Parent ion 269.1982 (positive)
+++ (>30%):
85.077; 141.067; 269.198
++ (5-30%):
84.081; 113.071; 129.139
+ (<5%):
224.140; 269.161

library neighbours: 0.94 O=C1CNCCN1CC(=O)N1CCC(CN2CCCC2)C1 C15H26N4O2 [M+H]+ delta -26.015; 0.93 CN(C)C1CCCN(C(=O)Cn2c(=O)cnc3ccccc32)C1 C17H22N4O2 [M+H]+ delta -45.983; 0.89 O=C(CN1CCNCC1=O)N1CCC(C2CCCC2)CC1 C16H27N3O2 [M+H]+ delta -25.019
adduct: [M+H]+
formula: C13H24N4O2
fragments: 141.067 C6H9N2O2+, 129.139 C7H17N2+, 113.071 C5H9N2O+, 85.077 C4H9N2+, 84.081 C5H10N+
groups: amide; lactam; secondary amine; tertiary amine; piperidine; piperazine
smiles: CN(C)C1CCCN(C(=O)CN2CCNCC2=O)C1
name: 1-{2-[3-(dimethylamino)piperidin-1-yl]-2-oxoethyl}piperazin-2-one
instrument: Bruker timsTOF Pro 2
collision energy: stepped 20/40/60 eV
